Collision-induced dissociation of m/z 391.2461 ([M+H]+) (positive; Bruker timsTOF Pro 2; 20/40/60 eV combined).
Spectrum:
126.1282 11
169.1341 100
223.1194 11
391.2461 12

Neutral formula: C19H30N6O3
Tentative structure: CCN1CCC(CNC(=O)N2CC(N3CC(c4nc(C)no4)CC3=O)C2)CC1
